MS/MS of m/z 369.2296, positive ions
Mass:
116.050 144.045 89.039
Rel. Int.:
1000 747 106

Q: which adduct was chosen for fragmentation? [M+H]+
Which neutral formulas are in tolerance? C11H29FN10OS (-2.0 ppm), C21H28N4O2 (+3.0 ppm), C14H33N4O5P (+9.4 ppm); 39 CHNOPSFCl formulas within 10 ppm
Chemical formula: C21H28N4O2
Annotate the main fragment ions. 144.045 C9H6NO+, 116.050 C8H6N+
Which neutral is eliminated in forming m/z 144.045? C12H23N3O
Groups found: amide; tertiary amine; benzene ring; indole; piperazine
SMILES: O=C(CN1CCN(C(=O)c2ccc3cc[nH]c3c2)CC1)NC1CCCCC1
Instrument: Bruker timsTOF Pro 2
Collision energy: 60 eV
CCS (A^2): 206.2
